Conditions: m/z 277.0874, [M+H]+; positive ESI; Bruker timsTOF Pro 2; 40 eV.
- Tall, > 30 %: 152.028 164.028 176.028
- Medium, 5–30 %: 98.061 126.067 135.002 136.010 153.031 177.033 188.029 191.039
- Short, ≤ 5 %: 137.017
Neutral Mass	276.0793
Formula	C11H12N6OS
Fragments	164.028 C7H6N3S+, 152.028 C6H6N3S+, 135.002 C6H3N2S+
Smiles	COCc1nnc(CNc2ncnc3sccc23)[nH]1
